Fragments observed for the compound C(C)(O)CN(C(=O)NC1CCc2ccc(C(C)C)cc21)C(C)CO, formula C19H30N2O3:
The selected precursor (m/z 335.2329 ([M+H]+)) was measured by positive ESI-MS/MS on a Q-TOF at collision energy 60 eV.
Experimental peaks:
91.0549/8 [C7H7+] 98.0974/11 [C6H12N+] 115.0551/25 [C9H7+] 116.1078/11 [C6H14NO+] 117.0708/100 [C9H9+] 134.1183/6 [C6H16NO2+] 159.1178/8 [C12H15+]
CCS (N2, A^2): 186.9
